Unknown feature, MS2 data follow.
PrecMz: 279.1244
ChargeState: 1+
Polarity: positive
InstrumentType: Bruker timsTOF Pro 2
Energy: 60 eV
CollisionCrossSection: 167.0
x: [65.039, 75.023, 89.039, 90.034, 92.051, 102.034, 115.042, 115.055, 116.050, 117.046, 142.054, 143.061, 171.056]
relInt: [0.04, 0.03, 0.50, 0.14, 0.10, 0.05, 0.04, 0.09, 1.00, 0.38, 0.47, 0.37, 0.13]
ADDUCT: [M+H]+
NEUTRAL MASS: 278.1168
PRECURSOR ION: C16H15N4O+
FORMULA: C16H14N4O
GROUPS: amide, benzene ring, pyridine, pyrazole
NAME: N-(4-methylpyridin-2-yl)-4-(1H-pyrazol-1-yl)benzamide
SMILES: Cc1ccnc(NC(=O)c2ccc(-n3cccn3)cc2)c1
